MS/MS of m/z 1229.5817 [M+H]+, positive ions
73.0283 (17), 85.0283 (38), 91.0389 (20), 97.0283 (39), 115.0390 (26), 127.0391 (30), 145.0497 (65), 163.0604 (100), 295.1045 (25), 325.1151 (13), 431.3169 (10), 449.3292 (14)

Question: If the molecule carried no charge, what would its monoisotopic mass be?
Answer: 1228.5724
Question: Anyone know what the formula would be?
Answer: C56H92O29
Question: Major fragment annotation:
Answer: 163.0604 C6H11O5+, 145.0497 C6H9O4+, 97.0283 C5H5O2+
Question: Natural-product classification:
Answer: Terpenoids / Steroids / Spirostane steroids
Question: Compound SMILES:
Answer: CC1CCC2(OC1)OC1C(O)C3C4CCC5CC(OC6OC(CO)C(OC7OC(CO)C(O)C(OC8OCC(O)C(O)C8O)C7OC7OC(CO)C(O)C(OC8OC(CO)C(O)C(O)C8O)C7O)C(O)C6O)C(O)CC5(C)C4CCC3(C)C1C2C
Question: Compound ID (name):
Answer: Digitonin
Question: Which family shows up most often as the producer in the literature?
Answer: Plantaginaceae
Question: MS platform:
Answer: Orbitrap ID-X
Question: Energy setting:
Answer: NCE 20
